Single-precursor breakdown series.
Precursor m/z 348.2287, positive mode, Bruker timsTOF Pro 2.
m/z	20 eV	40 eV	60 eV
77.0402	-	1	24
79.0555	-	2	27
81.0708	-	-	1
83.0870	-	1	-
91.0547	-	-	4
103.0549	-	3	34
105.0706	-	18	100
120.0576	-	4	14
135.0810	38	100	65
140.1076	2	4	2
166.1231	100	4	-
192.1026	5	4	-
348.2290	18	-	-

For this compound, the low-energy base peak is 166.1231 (C10H16NO+) and the high-energy base peak is 105.0706 (C8H9+).
1. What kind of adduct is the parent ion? [M+H]+
2. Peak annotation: 166.1231 C10H16NO+, 135.0810 C9H11O+, 105.0706 C8H9+, 103.0549 C8H7+, 79.0555 C6H7+, 77.0402 C6H5+
3. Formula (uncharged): C19H29N3O3
4. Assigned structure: N(C)C(=O)C1CCC(NC(=O)N(C)CCc2ccccc2OC)CC1
